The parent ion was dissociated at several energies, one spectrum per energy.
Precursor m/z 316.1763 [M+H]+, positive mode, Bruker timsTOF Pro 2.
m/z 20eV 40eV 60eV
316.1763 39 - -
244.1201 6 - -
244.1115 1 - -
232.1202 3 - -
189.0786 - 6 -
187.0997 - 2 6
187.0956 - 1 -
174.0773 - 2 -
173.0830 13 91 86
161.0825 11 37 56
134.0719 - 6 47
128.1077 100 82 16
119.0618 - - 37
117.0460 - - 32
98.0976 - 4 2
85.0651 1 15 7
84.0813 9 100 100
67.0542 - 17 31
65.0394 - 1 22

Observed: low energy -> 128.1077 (C7H14NO+) base peak; high energy -> 84.0813 (C5H10N+) base peak.
Question: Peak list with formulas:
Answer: 173.0830 C9H9N4+, 161.0825 C8H9N4+, 128.1077 C7H14NO+, 85.0651 C5H9O+, 84.0813 C5H10N+, 67.0542 C5H7+, 65.0394 C5H5+
Question: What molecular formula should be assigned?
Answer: C16H21N5O2
Question: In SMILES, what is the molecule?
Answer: c1(NC(=O)C(C)NC2CCOCC2)ccc(-n2cncn2)cc1
